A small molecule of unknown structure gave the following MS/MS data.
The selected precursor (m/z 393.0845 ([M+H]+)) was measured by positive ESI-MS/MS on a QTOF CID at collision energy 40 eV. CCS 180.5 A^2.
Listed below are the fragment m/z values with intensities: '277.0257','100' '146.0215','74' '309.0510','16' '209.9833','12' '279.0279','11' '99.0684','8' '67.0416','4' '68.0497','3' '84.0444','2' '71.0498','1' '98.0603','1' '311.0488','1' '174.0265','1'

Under [M+H]+, neutral M equals 393.0845 - 1.0073 = 392.0772 Da.
Against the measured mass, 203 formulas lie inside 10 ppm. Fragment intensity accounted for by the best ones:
C15H19F2N2O4PS +0.3 ppm, 100%
C13H13F4N6O2P -0.4 ppm, 96%
C10H21ClN4O8S +0.9 ppm, 96%
C14H15F3N4O4S +1.6 ppm, 100%
Rather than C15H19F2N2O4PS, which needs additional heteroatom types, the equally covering C14H15F3N4O4S is selected (+1.6 ppm, RDBE 8).
Formulas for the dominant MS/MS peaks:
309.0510 C11H12F3N2O3S+, loss of C3H4N2O
277.0257 C10H8F3N2O2S+, loss of C4H8N2O2
209.9833 C6H3F3NO2S+, loss of C8H13N3O2
146.0215 C6H3F3N+, loss of C8H13N3O4S
67.0416 C4H5N+, loss of C10H11F3N3O4S
Possible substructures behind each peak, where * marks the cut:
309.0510 *C1CC(OC)CN1S(=O)(=O)c1ccc(C(F)(F)F)nc1
277.0257 *C1CC(*)N(S(=O)(=O)c2ccc(C(F)(F)F)nc2)C1
209.9833 *S(=O)(=O)c1ccc(C(F)(F)F)nc1
146.0215 *c1ccc(C(F)(F)F)nc1
Candidate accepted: COC1CC(c2nc(C)no2)N(S(=O)(=O)c2ccc(C(F)(F)F)nc2)C1, C14H15F3N4O4S.
